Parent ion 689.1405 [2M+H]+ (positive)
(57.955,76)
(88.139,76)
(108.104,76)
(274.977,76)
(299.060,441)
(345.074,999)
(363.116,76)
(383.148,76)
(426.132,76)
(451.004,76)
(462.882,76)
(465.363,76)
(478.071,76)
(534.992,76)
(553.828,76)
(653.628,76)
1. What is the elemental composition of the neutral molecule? C17H16N2O2S2
2. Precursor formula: C34H33N4O4S4+
3. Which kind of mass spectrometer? Bruker timsTOF Pro 2
4. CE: 40 eV
5. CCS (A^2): 236.6
